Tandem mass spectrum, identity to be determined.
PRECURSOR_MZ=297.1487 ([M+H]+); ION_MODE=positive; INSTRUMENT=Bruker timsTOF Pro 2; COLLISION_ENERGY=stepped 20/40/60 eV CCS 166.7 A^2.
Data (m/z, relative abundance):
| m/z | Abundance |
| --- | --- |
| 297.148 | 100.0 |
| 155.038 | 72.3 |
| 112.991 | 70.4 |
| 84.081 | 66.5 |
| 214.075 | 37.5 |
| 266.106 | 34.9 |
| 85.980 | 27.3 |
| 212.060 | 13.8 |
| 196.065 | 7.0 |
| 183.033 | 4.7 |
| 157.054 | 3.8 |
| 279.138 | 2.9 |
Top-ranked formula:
C14H21ClN4O
Assigned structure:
CNC1CCN(C(=O)c2nc(C(C)C)ncc2Cl)CC1
Structure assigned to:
1-[5-chloro-2-(propan-2-yl)pyrimidine-4-carbonyl]-N-methylpiperidin-4-amine
